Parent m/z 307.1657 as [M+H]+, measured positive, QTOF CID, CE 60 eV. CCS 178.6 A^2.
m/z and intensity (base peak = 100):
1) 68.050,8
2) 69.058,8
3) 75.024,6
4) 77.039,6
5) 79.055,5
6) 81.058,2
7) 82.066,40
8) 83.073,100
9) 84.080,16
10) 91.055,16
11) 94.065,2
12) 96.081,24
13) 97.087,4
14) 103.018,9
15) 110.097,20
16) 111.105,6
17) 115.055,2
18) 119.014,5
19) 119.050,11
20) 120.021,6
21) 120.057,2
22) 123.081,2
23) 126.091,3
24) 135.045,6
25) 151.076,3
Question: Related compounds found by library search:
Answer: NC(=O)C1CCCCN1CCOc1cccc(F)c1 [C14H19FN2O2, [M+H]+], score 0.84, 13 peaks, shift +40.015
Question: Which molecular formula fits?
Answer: C16H22N2O4
Question: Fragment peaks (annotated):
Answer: 96.081 C6H10N+; 83.073 C5H9N+; 82.066 C5H8N+
Question: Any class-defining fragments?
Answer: 77.039 = phenyl
Question: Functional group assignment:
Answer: ester; amide; methoxy; tertiary amine; benzene ring; piperidine
Question: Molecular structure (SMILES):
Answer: COC(=O)c1ccc(OCCN2CCCCC2C(N)=O)cc1
Question: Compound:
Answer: methyl 4-[2-(2-carbamoylpiperidin-1-yl)ethoxy]benzoate
